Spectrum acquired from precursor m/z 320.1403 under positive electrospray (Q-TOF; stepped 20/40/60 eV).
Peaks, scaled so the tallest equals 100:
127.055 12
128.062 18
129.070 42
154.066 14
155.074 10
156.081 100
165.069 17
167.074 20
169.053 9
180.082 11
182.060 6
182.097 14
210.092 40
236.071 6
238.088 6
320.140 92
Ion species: [M+H]+
Monoisotopic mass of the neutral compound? 319.1321
Precursor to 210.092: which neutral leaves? C5H6N2O
Formula: C19H17N3O2
Please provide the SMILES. O=C1CC(c2nc(C3CC3)no2)CN1c1cccc2ccccc12
